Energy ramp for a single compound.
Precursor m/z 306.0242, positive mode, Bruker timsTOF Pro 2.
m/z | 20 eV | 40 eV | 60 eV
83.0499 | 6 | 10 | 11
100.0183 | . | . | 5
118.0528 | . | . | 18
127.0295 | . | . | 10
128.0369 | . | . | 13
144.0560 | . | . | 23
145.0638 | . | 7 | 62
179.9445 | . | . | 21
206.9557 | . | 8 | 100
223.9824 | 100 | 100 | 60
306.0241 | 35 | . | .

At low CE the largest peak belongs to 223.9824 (C8H7BrN3+); by high CE, 206.9557 (C8H4BrN2+) is largest.
Q: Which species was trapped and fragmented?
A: [M+H]+
Q: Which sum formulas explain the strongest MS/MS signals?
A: 223.9824 C8H7BrN3+, 206.9557 C8H4BrN2+, 144.0560 C8H6N3+, 128.0369 C8H4N2+, 83.0499 C5H7O+
Q: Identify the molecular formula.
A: C13H12BrN3O
Q: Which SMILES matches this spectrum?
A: CC1CC1C(=O)Nc1ccc2cc(Br)cnc2n1
